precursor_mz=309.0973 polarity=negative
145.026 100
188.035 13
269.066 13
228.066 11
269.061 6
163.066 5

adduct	[M-H]-
formula	C14H13F3N4O
fragments	269.066 C11H8F3N4O-; 145.026 C7H4F3-
smiles	O=C(NCc1nncn1C1CC1)c1ccc(C(F)(F)F)cc1
instrument	Bruker timsTOF Pro 2
collision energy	40 eV
ccs	177.5
